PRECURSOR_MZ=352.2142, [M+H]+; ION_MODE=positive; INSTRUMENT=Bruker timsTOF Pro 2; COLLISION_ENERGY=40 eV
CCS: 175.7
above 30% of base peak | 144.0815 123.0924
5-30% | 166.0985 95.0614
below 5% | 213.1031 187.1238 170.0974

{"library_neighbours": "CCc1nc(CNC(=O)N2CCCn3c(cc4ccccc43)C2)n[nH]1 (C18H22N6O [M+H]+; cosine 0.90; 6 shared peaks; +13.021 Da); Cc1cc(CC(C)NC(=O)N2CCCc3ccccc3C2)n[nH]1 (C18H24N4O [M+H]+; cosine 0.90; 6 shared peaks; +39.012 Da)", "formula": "C20H25N5O", "groups": "urea, benzene ring, indole, pyrazole", "smiles": "n1[nH]c(C)cc1CC(C)NC(=O)N1CCCn2c(cc3ccccc32)C1"}
